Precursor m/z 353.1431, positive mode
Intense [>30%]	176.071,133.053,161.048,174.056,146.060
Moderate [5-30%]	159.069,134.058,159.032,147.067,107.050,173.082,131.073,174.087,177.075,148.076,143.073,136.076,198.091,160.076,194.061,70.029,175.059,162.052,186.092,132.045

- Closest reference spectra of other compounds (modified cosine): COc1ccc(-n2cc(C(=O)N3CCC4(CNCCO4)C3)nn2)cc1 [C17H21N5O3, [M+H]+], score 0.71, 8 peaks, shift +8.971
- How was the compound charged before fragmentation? [M+H]+
- So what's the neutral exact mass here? 352.1347
- Predicted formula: C16H18F2N4O3
- Identify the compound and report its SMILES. COc1cccc(-n2cc(C(=O)N3CCOCC3CC(F)F)nn2)c1
- Instrument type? Bruker timsTOF Pro 2
- Energy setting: 40 eV
- Collision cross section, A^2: 179.9
